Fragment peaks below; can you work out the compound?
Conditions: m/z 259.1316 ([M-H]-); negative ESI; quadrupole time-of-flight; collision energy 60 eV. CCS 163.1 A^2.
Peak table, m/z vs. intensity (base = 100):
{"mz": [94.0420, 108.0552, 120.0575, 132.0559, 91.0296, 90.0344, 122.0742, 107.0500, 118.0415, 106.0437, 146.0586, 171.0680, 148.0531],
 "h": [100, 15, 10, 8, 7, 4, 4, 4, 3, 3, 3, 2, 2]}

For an [M-H]- ion, the uncharged species has mass 259.1316 + 1.0073 = 260.1389 Da.
Within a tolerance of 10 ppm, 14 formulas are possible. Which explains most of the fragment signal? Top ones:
C12H16N6O +1.2 ppm, 100%
C9H17FN6O2 -3.2 ppm, 90%
C10H21N4O2P -5.1 ppm, 90%
C11H20N2O5 +6.4 ppm, 90%
In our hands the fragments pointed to C12H16N6O: +1.2 ppm, RDBE 8.
Interpretation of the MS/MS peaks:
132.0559 C7H6N3-, loss of C5H9N3O
120.0575 C6H6N3-, loss of C6H9N3O
108.0552 C5H6N3-, loss of C7H9N3O
94.0420 C4H4N3-, loss of C8H11N3O
91.0296 C5H3N2-, loss of C7H12N4O
Solution: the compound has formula C12H16N6O and SMILES COC1CC(c2nc(C)n[nH]2)N(c2cnccn2)C1.
Isomers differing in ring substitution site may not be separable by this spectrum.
